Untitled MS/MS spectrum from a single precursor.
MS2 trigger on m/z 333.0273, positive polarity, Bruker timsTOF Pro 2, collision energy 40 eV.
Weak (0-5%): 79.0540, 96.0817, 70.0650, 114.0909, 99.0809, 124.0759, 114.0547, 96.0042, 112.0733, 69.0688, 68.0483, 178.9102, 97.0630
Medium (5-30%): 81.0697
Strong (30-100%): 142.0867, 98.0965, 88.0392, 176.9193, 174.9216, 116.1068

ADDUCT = [M+H]+
FORMULA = C12H17BrN2O2S
GROUPS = alcohol; urea; piperidine; thiophene; aryl bromide
SMILES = O=C(NCc1sccc1Br)N1CCCC(CO)C1
